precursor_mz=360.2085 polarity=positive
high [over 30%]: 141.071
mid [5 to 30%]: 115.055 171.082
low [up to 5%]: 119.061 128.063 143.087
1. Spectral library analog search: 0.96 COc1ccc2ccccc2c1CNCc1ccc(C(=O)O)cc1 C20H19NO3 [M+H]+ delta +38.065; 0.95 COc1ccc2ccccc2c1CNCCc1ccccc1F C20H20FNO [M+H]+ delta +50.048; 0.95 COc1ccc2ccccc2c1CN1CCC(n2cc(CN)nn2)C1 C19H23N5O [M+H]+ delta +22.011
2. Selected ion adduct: [M+H]+
3. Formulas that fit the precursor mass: C17H27F2N3O3 (-2.3 ppm), C23H25N3O (+4.1 ppm), C12H25N9O4 (-4.8 ppm); 40 CHNOPSFCl formulas within 10 ppm
4. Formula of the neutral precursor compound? C23H25N3O
5. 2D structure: COc1ccc2ccccc2c1CNC(c1nc2ccccc2[nH]1)C(C)C
6. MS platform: Bruker timsTOF Pro 2
7. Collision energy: 60 eV
